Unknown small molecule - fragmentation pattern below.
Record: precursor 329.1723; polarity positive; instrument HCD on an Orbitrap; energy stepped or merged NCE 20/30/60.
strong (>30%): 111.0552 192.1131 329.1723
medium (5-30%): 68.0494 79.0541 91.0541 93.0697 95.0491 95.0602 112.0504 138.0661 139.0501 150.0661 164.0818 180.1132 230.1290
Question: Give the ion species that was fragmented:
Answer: [M+H]+
Question: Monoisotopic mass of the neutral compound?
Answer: 328.1648
Question: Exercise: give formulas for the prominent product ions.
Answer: 230.1290 C13H16N3O+, 192.1131 C10H14N3O+, 150.0661 C7H8N3O+, 138.0661 C6H8N3O+, 112.0504 C4H6N3O+, 95.0602 C5H7N2+, 93.0697 C7H9+, 91.0541 C7H7+
Question: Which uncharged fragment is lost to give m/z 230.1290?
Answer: C3H5N3O
Question: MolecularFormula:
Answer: C16H20N6O2
Question: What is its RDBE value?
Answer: 10
Question: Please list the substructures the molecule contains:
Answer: amide; pyrrolidine; pyrimidine
Question: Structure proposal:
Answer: Cc1ccnc(C(=O)N2CCC(C3CC3)C2c2n[nH]c(=O)n2C)n1
